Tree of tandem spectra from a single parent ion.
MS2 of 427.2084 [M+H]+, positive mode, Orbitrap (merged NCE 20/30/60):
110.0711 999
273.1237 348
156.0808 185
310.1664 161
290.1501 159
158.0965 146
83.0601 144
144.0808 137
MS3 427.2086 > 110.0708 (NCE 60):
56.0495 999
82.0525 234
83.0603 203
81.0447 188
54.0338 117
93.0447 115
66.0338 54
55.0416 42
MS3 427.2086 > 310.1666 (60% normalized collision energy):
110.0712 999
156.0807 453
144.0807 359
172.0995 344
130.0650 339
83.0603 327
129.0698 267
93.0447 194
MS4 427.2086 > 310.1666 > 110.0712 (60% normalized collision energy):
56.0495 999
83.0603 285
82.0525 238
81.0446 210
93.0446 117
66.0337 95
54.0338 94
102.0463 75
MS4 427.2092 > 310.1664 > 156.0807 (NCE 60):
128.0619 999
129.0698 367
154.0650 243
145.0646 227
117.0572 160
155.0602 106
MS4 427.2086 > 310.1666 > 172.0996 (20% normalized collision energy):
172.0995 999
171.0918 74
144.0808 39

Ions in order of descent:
C21H27N6O4+ -(C16H19N3O4)-> C5H8N3+
C21H27N6O4+ -(C4H7NO3)-> C17H20N5O+ -(C12H12N2O)-> C5H8N3+
C21H27N6O4+ -(C4H7NO3)-> C17H20N5O+ -(C6H10N4O)-> C11H10N+
C21H27N6O4+ -(C4H7NO3)-> C17H20N5O+ -(C6H8N3O)-> C11H12N2+
Elemental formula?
C21H26N6O4
What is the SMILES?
Cc1[nH]c2ccccc2c1CC(NC(=O)C(N)Cc1cnc[nH]1)C(=O)NC(C)C(=O)O
Identify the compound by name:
His-[D-2-ME-Trp]-Ala
